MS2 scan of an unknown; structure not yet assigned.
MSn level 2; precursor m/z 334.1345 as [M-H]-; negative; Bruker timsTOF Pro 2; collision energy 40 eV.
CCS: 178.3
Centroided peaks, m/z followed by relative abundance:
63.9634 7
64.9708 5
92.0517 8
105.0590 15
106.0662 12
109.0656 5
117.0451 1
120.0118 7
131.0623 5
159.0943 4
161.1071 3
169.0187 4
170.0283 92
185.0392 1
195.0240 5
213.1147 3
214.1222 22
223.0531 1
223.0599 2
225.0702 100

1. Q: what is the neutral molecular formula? C15H21N5O2S
2. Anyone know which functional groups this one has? aniline nitrogen, sulfonamide, benzene ring
3. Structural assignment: c1(C)c(NCc2n[nH]c(CC)n2)cccc1S(=O)(=O)NC1CC1
